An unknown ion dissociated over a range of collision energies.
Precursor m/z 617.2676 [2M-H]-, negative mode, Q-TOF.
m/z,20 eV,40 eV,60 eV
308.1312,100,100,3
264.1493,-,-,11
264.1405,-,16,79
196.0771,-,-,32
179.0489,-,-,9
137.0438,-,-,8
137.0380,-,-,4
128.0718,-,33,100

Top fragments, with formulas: 264.1405 C15H19FNO2-, 128.0718 C6H10NO2-
What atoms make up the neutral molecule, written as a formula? C16H20FNO4
Give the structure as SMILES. COc1ccc(CCC(=O)N2CCCC(C(=O)O)C2)cc1F
Name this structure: 1-[3-(3-fluoro-4-methoxyphenyl)propanoyl]piperidine-3-carboxylic acid
